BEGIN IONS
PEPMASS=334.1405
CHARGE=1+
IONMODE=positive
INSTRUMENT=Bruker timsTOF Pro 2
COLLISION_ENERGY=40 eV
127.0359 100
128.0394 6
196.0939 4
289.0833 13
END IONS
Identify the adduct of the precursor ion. [M+H]+. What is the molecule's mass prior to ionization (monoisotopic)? 333.1323. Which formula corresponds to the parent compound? C14H21F2N3O2S. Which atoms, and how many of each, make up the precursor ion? C14H22F2N3O2S+. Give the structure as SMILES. CN(C)S(=O)(=O)NC1CCCN(Cc2c(F)cccc2F)C1.
